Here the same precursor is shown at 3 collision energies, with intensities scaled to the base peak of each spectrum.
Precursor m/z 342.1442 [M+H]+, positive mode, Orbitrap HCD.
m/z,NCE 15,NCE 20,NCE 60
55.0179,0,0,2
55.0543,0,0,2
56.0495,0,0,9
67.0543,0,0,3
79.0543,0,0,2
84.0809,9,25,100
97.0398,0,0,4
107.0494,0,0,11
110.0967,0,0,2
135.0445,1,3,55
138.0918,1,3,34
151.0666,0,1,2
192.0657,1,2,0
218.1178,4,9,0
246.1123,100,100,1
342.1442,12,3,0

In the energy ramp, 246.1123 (C14H16NO3+) starts as the base peak and 84.0809 (C5H10N+) ends as it.
Q: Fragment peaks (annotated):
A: 246.1123 C14H16NO3+; 138.0918 C8H12NO+; 135.0445 C8H7O2+; 107.0494 C7H7O+; 84.0809 C5H10N+
Q: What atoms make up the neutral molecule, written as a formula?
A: C18H19N3O4
Q: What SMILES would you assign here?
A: O=C(C1COc2ccccc2O1)N1CCCC(Oc2cnccn2)C1
